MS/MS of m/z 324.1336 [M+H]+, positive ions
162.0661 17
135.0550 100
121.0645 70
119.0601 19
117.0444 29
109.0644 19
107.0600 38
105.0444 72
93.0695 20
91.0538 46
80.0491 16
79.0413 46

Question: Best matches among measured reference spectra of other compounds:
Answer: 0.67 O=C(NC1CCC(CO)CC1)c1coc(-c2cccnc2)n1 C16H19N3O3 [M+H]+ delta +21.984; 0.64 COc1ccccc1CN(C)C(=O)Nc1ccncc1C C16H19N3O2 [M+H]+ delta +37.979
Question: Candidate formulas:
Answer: C13H18ClN7O (+0.6 ppm), C12H18N7O2P (+1.1 ppm), C10H18F5N3O3 (-1.6 ppm), C18H17N3O3 (-2.1 ppm); 22 CHNOPSFCl formulas within 5 ppm
Question: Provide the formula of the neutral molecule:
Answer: C18H17N3O3
Question: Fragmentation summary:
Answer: 162.0661 C8H8N3O+, 121.0645 C8H9O+, 119.0601 C7H7N2+, 117.0444 C7H5N2+, 109.0644 C7H9O+, 93.0695 C7H9+, 91.0538 C7H7+, 79.0413 C5H5N+
Question: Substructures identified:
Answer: amide, methoxy, benzene ring, pyridine
Question: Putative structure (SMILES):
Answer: c1ccc(CCC(=O)Nc2cc(-c3cccnc3)no2)c(OC)c1
Question: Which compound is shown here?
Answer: 3-(2-METHOXYPHENYL)-N-[3-(PYRIDIN-3-YL)-1,2-OXAZOL-5-YL]PROPANAMIDE
Question: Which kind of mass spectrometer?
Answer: Orbitrap ID-X
Question: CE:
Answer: NCE 60
